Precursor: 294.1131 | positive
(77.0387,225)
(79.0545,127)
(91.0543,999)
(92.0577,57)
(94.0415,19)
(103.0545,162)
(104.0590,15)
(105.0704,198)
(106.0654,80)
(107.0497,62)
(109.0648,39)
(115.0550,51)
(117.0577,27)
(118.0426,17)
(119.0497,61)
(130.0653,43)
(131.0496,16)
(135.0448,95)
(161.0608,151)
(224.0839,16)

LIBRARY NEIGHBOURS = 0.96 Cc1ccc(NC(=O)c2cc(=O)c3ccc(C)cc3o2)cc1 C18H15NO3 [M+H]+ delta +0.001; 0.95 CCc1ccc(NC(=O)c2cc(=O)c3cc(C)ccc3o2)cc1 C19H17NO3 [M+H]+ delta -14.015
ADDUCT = [M+H]+
FORMULA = C18H15NO3
DIAGNOSTIC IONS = 77.0387 = phenyl
GROUPS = amide; benzene ring
SMILES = Cc1ccc(NC(=O)c2cc(=O)c3cc(C)ccc3o2)cc1
INSTRUMENT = Bruker timsTOF Pro 2
COLLISION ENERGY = 60 eV
CCS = 173.7
